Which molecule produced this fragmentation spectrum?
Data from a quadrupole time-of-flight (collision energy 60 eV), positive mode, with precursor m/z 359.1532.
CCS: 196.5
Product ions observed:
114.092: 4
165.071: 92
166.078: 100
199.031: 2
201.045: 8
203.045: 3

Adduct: [M+H]+
Neutral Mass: 358.1448
Formula: C20H23ClN2O2
Groups: amide, alcohol, tertiary amine, benzene ring, piperidine, aryl chloride
Smiles: O=C(CN1CCC(O)CC1)NC(c1ccccc1)c1ccc(Cl)cc1
